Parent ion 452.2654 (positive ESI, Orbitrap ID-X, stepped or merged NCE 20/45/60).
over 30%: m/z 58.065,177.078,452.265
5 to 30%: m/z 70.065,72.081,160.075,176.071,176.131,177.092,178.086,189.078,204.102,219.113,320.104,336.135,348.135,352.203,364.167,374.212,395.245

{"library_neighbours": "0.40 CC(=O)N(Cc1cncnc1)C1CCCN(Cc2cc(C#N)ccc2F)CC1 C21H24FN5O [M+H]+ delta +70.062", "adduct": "[M+H]+", "neutral_mass": "451.2583", "candidate_formulas": "C23H35F2N5S (0.0 ppm), C25H33N5O3 (-0.5 ppm), C22H40ClF2N3S (-4.1 ppm); 37 CHNOPSFCl formulas within 5 ppm", "formula": "C25H33N5O3", "precursor_ion": "C25H34N5O3+", "fragments": "395.245 C23H31N4O2+; 364.167 C21H22N3O3+; 204.102 C12H14NO2+; 177.078 C10H11NO2+; 58.065 C3H8N+", "smiles": "C1CN(C)CCN1c1ccc(C2=NN(C(=O)NC)C(C)Cc3cc(OC)c(OC)cc32)cc1", "name": "(rac)-BAY1238097"}
